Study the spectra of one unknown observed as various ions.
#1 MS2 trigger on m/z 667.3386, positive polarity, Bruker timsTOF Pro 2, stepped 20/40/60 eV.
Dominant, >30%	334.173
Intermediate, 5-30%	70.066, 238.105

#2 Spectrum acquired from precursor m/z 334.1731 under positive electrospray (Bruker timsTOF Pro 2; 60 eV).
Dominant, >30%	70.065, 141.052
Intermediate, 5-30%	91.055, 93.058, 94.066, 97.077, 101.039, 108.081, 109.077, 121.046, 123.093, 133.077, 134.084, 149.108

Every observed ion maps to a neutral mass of 333.1657 from 667.3386 as [2M+H]+; 333.1658 from 334.1731 as [M+H]+.
{"formula": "C18H21F2N3O", "fragments": "from the [M+H]+ precursor, 141.052 C8H7F2+, 134.084 C8H10N2+, 108.081 C7H10N+, 97.077 C5H9N2+, 70.065 C4H8N+", "smiles": "Cc1cc(F)c(CC(=O)N2CCCC2c2c(C)n[nH]c2C)cc1F"}
